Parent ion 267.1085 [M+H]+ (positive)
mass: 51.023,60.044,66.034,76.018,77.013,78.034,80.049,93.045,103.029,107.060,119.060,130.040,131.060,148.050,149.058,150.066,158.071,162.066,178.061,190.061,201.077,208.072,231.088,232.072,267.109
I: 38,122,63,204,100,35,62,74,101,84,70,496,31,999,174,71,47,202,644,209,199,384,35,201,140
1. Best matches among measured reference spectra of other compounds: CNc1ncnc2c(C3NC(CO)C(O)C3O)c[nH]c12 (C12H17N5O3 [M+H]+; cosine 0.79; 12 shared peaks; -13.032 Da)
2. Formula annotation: C11H14N4O4
3. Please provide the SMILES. O=c1nc[nH]c2c(C3NC(CO)C(O)C3O)c[nH]c12
4. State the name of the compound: Forodesine
5. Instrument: Orbitrap ID-X, MSn scans merged into one pseudo-MS2
6. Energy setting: merged NCE 20/30/40/60
